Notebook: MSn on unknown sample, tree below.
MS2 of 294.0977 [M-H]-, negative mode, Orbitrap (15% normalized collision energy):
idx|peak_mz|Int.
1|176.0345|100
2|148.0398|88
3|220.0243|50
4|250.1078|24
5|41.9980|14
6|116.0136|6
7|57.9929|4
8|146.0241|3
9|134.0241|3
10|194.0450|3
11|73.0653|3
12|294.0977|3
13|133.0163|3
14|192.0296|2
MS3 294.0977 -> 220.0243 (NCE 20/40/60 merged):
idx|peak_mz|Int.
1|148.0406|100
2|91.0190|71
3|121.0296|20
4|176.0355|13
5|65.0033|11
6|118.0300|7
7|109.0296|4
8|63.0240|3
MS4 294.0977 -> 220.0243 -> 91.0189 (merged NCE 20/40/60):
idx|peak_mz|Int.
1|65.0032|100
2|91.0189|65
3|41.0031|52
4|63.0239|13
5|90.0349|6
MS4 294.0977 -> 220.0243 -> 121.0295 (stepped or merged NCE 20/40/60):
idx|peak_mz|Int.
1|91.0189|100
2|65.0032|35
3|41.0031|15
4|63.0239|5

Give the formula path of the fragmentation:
C14H16NO6- -(C4H10O)-> C10H6NO5- -(C4H3NO4)-> C6H3O-
C14H16NO6- -(C4H10O)-> C10H6NO5- -(C3HNO3)-> C7H5O2-
formula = C14H17NO6
smiles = CC(C)(C)OC(=O)NC(C(=O)O)c1ccc2c(c1)OCO2
